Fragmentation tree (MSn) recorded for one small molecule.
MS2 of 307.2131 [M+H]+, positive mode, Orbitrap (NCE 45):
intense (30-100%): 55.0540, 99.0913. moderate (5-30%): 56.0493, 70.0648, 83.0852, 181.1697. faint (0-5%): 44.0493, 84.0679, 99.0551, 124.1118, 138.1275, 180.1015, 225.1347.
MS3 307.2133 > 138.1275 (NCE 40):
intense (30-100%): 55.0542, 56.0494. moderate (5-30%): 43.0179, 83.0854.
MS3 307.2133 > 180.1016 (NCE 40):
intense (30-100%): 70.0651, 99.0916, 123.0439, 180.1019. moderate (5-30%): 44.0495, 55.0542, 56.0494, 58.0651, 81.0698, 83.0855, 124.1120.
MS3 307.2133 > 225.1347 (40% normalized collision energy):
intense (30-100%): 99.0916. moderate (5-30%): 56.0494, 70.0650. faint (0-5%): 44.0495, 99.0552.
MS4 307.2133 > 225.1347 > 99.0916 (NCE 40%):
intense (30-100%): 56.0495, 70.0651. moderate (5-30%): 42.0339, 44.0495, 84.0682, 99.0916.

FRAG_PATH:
C16H27N4O2+ -(C7H11N3O2)-> C9H16N+
C16H27N4O2+ -(C6H10)-> C10H17N4O2+ -(C5H6N2O2)-> C5H11N2+
Formula: C16H26N4O2
Smiles: Cc1cc(NC(=O)CN2CCN(CC3(C)CCC3)CC2)no1
